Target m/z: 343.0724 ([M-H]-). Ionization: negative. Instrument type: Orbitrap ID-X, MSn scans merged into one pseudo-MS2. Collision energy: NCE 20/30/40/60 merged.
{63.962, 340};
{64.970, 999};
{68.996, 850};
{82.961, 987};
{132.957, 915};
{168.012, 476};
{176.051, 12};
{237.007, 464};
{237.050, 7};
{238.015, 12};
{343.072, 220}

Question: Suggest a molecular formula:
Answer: C15H15F3N2O2S
Question: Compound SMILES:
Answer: NC(c1ccccc1)C(NS(=O)(=O)C(F)(F)F)c1ccccc1
